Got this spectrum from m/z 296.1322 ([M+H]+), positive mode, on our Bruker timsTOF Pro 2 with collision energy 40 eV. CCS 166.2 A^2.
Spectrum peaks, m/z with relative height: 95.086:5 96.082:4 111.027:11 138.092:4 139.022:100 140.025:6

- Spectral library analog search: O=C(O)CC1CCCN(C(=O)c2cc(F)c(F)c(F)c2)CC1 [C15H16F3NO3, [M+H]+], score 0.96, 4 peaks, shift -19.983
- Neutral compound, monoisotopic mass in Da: 295.1242
- Which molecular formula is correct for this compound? C15H21NO3S
- Molecular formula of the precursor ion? C15H22NO3S+
- Note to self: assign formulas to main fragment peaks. 139.022 C7H7OS+, 138.092 C8H12NO+, 111.027 C6H7S+, 96.082 C6H10N+, 95.086 C7H11+
- Predicted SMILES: Cc1scc(C(=O)N2CCCC(CCC(=O)O)C2)c1C
